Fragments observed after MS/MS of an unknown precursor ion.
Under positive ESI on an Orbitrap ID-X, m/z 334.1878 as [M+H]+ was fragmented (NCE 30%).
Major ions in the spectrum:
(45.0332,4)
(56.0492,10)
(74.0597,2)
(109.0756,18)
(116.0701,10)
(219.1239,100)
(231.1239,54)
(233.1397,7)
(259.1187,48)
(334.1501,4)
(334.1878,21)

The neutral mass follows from [M+H]+ as 334.1878 - 1.0073 = 333.1805 Da.
Entry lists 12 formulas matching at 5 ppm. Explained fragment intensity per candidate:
C16H23N5O3 +1.3 ppm, 100%
C16H31NO2S2 +2.7 ppm, 93%
C10H24N9O2P +4.4 ppm, 100%
Coverage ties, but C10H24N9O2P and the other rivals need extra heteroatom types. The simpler C16H23N5O3 is right (+1.3 ppm; RDBE 8).
Working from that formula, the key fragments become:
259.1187 C13H15N4O2+, loss of C3H9NO
233.1397 C12H17N4O+, loss of C4H7NO2
231.1239 C12H15N4O+, loss of C4H9NO2
219.1239 C11H15N4O+, loss of C5H9NO2
116.0701 C5H10NO2+, loss of C11H14N4O
109.0756 C6H9N2+, loss of C10H15N3O3
56.0492 C3H6N+, loss of C13H18N4O3
45.0332 C2H5O+, loss of C14H19N5O2
Bond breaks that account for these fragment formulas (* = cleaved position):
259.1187 *C(=O)Cn1c(-n2nc(C)cc2C)nc(CC)cc1=O
233.1397 *Cn1c(-n2nc(C)cc2C)nc(CC)cc1=O
231.1239 *Cn1c(-n2nc(C)cc2C)nc(CC)cc1=O
219.1239 *n1c(-n2nc(C)cc2C)nc(CC)cc1=O
The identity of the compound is CCc1cc(=O)n(CC(=O)NCCOC)c(-n2nc(C)cc2C)n1, formula C16H23N5O3.
